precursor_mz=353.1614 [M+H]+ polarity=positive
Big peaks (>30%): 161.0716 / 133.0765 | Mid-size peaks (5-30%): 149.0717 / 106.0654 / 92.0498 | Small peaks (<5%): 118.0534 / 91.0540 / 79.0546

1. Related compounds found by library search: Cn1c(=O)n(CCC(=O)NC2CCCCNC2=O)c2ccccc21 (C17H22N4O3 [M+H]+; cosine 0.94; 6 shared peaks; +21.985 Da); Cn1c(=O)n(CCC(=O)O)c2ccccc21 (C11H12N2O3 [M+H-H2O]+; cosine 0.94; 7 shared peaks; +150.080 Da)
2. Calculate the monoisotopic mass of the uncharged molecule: 352.1535
3. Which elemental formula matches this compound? C19H20N4O3
4. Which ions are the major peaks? 161.0716 C9H9N2O+; 149.0717 C8H9N2O+; 133.0765 C8H9N2+; 106.0654 C7H8N+
5. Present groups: amide; benzene ring; imidazole
6. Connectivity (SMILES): Cn1c(=O)n(CCC(=O)NC(C(N)=O)c2ccccc2)c2ccccc21
7. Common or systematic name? N-[carbamoyl(phenyl)methyl]-3-(3-methyl-2-oxo-2,3-dihydro-1H-1,3-benzodiazol-1-yl)propanamide
8. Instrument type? Bruker timsTOF Pro 2
9. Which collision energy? 60 eV
10. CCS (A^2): 185.4
